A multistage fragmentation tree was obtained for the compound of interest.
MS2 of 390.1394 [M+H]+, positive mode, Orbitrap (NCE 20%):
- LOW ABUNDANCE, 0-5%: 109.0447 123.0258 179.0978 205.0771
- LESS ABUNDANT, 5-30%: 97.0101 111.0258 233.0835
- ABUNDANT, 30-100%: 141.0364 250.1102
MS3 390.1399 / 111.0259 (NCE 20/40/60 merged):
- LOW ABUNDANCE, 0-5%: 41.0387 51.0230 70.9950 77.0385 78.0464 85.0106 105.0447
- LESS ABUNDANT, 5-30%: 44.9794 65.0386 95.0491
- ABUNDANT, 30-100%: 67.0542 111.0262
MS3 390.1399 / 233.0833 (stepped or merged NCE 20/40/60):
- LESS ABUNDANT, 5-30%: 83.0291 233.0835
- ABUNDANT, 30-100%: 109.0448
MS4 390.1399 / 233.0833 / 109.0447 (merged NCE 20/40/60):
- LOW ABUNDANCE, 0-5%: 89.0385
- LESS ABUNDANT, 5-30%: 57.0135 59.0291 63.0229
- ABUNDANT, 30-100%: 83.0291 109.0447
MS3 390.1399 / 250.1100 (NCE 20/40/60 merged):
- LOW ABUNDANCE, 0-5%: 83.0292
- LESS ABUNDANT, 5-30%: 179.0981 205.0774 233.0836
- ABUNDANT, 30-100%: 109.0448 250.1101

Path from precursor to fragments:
C18H21FN5O2S+, minus C12H14FN5O2 gives C6H7S+
C18H21FN5O2S+, minus C7H11NOS gives C11H10FN4O+, minus C4H4N4O gives C7H6F+
C18H21FN5O2S+, minus C7H8OS gives C11H13FN5O+
1. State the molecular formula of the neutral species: C18H20FN5O2S
2. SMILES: Cc1c(NC(=O)NC(CCO)c2cccs2)nnn1Cc1ccccc1F
